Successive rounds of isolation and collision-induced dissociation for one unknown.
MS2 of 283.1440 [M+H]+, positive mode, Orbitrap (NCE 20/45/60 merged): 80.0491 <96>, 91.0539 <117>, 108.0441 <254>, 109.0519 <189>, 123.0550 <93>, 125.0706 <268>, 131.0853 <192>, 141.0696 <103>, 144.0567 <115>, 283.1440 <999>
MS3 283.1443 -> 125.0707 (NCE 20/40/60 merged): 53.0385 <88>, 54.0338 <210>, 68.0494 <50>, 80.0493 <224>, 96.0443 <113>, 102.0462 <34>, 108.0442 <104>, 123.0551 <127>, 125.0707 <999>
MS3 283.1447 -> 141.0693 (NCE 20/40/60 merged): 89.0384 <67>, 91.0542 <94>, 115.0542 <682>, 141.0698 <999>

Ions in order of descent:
C17H19N2O2+ -(C11H10O)-> C6H9N2O+
C17H19N2O2+ -(C6H10N2O2)-> C11H9+
Formula: C17H18N2O2
Smiles: CC1(c2ccccc2)CC1C(=O)NCc1cncc(O)c1
